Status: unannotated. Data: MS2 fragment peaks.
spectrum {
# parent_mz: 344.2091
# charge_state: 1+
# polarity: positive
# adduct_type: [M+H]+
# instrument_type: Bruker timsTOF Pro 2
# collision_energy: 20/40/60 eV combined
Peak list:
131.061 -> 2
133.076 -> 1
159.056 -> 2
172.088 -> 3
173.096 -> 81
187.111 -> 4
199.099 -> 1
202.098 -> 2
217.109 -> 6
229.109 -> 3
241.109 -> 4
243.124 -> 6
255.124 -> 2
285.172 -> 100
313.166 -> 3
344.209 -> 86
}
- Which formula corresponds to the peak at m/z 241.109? C13H13N4O+
- Assigned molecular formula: C18H25N5O2
- Identify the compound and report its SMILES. CNC(=O)C(CC(C)C)NC(=O)c1ccc(-n2nc(C)nc2C)cc1
